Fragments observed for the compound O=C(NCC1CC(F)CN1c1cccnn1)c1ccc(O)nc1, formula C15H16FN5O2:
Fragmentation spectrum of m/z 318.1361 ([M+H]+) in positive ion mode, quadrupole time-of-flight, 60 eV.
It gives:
80.050 (7) 81.048 (5) 82.065 (6) 93.045 (3) 94.029 (32) 96.056 (3) 108.056 (3) 119.061 (4) 120.058 (8) 122.024 (59) 132.056 (10) 133.076 (4) 134.072 (5) 160.088 (100) 180.094 (58)
